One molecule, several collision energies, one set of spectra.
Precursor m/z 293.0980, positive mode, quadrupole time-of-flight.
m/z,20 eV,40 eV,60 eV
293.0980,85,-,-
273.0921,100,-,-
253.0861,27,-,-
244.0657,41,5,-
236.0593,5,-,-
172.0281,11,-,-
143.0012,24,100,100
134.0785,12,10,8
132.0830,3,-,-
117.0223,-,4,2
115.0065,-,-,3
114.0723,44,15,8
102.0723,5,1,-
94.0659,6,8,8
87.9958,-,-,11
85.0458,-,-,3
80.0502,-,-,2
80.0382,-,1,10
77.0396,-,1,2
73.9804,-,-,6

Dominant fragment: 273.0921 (C11H15ClFN4O+) at low energy, 143.0012 (C5H4ClN2O+) at high energy.
Adduct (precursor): [M+H]+
Fragment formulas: 273.0921 C11H15ClFN4O+; 253.0861 C11H14ClN4O+; 244.0657 C10H12ClFN3O+; 172.0281 C6H7ClN3O+; 143.0012 C5H4ClN2O+; 134.0785 C6H10F2N+; 114.0723 C6H9FN+
Top-ranked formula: C11H15ClF2N4O
2D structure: Cn1ncc(Cl)c1C(=O)NCC1CCNCC1(F)F
